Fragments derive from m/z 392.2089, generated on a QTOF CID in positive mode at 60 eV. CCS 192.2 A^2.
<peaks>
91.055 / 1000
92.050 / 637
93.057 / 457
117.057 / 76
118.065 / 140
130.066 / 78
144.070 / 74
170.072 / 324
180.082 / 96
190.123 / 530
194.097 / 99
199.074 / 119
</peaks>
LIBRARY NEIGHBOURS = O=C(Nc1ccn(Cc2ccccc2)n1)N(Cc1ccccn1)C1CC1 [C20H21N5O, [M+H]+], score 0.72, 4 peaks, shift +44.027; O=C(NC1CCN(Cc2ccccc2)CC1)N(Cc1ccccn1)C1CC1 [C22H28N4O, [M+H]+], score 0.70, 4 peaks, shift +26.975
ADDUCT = [M+H]+
FORMULA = C22H25N5O2
PRECURSOR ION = C22H26N5O2+
SMILES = O=C(Nc1cnn(Cc2ccccn2)c1)C(c1ccccc1)N1CCC(O)CC1
